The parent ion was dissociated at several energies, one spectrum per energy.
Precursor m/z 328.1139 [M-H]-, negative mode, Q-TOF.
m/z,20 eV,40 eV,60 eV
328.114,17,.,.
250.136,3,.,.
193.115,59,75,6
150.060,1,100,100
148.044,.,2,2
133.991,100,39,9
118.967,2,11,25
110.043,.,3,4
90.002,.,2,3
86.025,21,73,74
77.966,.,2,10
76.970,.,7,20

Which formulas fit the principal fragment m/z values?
193.115 C11H14FN2-, 133.991 C3H4NO3S-, 118.967 C2HNO3S-, 77.966 NO2S-, 76.970 CHO2S-
What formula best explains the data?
C14H20FN3O3S
Structure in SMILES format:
CCCN1CCN(C(=O)CS(=O)(=O)NC)c2cc(F)ccc21
